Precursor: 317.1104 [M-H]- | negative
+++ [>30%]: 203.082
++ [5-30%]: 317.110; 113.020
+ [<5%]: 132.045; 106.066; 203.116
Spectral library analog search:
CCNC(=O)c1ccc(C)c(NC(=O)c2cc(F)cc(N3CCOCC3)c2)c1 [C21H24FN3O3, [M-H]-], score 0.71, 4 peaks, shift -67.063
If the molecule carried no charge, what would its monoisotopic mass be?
318.1180
Formula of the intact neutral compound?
C17H16F2N2O2
Give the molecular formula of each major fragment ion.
203.082 C11H11N2O2-, 113.020 C6H3F2-
Which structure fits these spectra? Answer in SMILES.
Cc1ccc(C(=O)NCC)cc1NC(=O)c1cccc(F)c1F
Which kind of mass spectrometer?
Orbitrap ID-X
Energy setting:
20% (normalized)
